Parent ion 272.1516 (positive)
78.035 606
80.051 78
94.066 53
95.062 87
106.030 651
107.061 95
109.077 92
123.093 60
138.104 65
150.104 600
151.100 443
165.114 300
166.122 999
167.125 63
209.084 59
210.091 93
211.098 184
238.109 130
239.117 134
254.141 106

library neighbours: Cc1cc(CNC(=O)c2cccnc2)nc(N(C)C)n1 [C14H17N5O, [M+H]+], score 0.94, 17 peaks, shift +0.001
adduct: [M+H]+
formula: C14H17N5O
smiles: Cc1cc(CNC(=O)c2ccncc2)nc(N(C)C)n1
instrument: Bruker timsTOF Pro 2
collision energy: 40 eV
ccs: 170.2
